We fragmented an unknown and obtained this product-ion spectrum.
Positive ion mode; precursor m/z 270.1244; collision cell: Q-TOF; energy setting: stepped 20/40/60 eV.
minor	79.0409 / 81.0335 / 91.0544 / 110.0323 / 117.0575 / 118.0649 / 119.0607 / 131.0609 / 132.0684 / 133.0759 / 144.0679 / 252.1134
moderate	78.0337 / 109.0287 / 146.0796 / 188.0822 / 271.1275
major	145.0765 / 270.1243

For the [M+H]+ case the neutral comes to 270.1244 - 1.0073 = 269.1171 Da.
Formula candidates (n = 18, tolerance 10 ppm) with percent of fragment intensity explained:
C12H16FN3O3 -1.7 ppm, 81%
C15H15N3O2 +2.6 ppm, 87%
C12H19N3O2S -9.9 ppm, 81%
Best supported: C15H15N3O2, mass error +2.6 ppm, RDBE 10.
MS2 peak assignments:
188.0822 C10H10N3O+, loss of C5H6O
145.0765 C9H9N2+, loss of C6H7NO2
132.0684 C8H8N2+, loss of C7H8NO2
109.0287 C6H5O2+, loss of C9H11N3
78.0337 C5H4N+, loss of C10H12N2O2
Bond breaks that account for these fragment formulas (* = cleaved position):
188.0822 *C(=O)NCCc1cn2ccccc2n1
145.0765 *CCc1cn2ccccc2n1
132.0684 *Cc1cn2ccccc2n1
109.0287 *C(=O)c1occc1C
Matched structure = N-(2-{imidazo[1,2-a]pyridin-2-yl}ethyl)-3-methylfuran-2-carboxamide, C15H15N3O2, Cc1ccoc1C(=O)NCCc1cn2ccccc2n1
